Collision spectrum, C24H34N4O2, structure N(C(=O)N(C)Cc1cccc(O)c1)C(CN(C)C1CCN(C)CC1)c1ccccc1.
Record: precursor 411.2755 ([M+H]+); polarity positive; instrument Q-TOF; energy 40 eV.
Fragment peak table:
ABUNDANT (over 30%): 98.097, 107.050, 283.144
LESS ABUNDANT (5 to 30%): 70.066, 120.081, 177.103
LOW ABUNDANCE (up to 5%): 226.123, 96.081
